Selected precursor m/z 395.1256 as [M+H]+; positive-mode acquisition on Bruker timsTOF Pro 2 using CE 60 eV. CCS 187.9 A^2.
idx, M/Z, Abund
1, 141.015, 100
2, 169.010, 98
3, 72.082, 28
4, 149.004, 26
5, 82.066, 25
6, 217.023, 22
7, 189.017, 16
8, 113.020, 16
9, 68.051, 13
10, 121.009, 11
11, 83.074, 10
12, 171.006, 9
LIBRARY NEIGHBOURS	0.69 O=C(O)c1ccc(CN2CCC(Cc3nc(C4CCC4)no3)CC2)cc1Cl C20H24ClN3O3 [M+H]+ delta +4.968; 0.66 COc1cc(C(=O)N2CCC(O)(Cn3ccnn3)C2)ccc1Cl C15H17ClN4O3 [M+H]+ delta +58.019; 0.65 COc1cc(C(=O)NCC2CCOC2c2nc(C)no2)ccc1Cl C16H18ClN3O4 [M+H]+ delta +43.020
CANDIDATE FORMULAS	C24H17F3O2 (+0.7 ppm), C21H18F4O3 (-2.2 ppm), C16H21F3N2O4S (+2.3 ppm), C11H26Cl2FN6O2P (-8.3 ppm); 177 CHNOPSFCl formulas within 10 ppm
FORMULA	C16H21F3N2O4S
PRECURSOR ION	C16H22F3N2O4S+
FRAGMENTS	171.006 C8H2F3O+; 83.074 C5H9N+; 82.066 C5H8N+; 72.082 C4H10N+; 68.051 C4H6N+
GROUPS	carboxylic acid; tertiary amine; sulfonamide; benzene ring; pyrrolidine; trifluoromethyl
SMILES	CCN(C)CC1CCN(S(=O)(=O)c2ccc(C(=O)O)c(C(F)(F)F)c2)C1
NAME	4-[(3-{[ethyl(methyl)amino]methyl}pyrrolidin-1-yl)sulfonyl]-2-(trifluoromethyl)benzoic acid
